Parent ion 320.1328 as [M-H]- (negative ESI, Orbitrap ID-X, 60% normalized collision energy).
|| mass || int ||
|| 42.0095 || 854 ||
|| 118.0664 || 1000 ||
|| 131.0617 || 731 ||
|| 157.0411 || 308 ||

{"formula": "C15H17F2N5O", "fragments": "118.0664 C8H8N-", "smiles": "O=C(Nc1cccc(Cc2nn[nH]n2)c1)C1CCCC(F)(F)C1"}
